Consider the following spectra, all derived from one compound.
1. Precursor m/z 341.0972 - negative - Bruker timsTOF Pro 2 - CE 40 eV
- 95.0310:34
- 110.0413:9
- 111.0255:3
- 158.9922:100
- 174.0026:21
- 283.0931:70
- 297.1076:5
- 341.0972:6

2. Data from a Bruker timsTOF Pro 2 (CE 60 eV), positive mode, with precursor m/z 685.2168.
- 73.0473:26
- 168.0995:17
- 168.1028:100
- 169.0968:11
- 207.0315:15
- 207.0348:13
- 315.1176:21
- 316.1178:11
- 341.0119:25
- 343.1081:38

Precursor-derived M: 342.1045 from 341.0972 as [M-H]-, 342.1048 from 685.2168 as [2M+H]+.
What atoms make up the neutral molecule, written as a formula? C15H19FN2O4S. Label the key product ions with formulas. from the [2M+H]+ precursor, 315.1176 C14H20FN2O3S+, 169.0968 C8H13N2O2+. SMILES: O=C1OCCC1N1CCCC(NS(=O)(=O)c2cccc(F)c2)C1.
